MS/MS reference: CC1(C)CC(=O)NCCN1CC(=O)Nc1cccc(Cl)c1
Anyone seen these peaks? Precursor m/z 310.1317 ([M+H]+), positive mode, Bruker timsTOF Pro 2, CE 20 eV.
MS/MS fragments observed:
DOMINANT (> 30 %) | 126.092, 225.079, 310.132
INTERMEDIATE (5–30 %) | 86.060, 155.118, 183.113, 293.107
Collision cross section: 178.9
